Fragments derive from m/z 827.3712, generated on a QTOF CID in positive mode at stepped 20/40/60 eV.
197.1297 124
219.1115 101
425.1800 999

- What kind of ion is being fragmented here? [2M+Na]+
- What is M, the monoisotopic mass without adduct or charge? 402.1903
- What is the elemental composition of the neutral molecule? C20H26N4O5
- Label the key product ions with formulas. 425.1800 C20H26N4NaO5+, 219.1115 C10H16N2NaO2+
- Putative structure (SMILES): COc1ccc(OCc2noc(CN3CCN(C(=O)C4CCCO4)CC3)n2)cc1
